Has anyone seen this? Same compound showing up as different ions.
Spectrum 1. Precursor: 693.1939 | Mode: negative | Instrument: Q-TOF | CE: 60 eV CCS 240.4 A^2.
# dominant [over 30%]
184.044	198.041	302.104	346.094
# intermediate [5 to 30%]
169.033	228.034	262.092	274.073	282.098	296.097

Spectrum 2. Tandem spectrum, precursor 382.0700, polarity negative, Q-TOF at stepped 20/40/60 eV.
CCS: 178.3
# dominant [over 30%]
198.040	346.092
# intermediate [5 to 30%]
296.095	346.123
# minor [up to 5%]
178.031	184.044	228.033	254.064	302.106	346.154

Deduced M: 347.1006 from 693.1939 as [2M-H]-; 347.1006 from 382.0700 as [M+Cl]-.
Formula	C15H19F2NO4S
Fragments	from the [2M-H]- precursor, 228.034 C9H10NO4S-; 198.041 C6H10F2NO2S-; 184.044 C8H10NO2S-; 169.033 C8H9O2S-
Smiles	CC1(C)C(CNS(=O)(=O)c2ccc(CCC(=O)O)cc2)C1(F)F
